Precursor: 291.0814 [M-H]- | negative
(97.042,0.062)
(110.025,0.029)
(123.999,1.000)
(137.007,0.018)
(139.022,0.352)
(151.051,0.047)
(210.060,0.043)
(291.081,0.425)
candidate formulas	C10H19ClF2O5 (-0.8 ppm), C14H16N2O3S (+1.8 ppm), C13H21ClO3S (-4.5 ppm), C11H18Cl2N4O (+10.0 ppm); 47 CHNOPSFCl formulas within 10 ppm
formula	C14H16N2O3S
rdbe	8
name	2-[(4-methoxyphenyl)sulfanyl]-N-(3-methyl-1,2-oxazol-5-yl)propanamide
smiles	COc1ccc(SC(C)C(=O)Nc2cc(C)no2)cc1
instrument	Bruker timsTOF Pro 2
collision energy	stepped 20/40/60 eV
ccs	169.7
